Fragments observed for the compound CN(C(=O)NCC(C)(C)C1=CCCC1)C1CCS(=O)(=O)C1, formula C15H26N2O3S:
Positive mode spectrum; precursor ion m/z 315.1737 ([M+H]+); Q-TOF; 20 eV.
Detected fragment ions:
strong (>30%): 315.174 205.065 176.038 166.123
medium (5-30%): 150.059
weak (<5%): 123.117 119.017
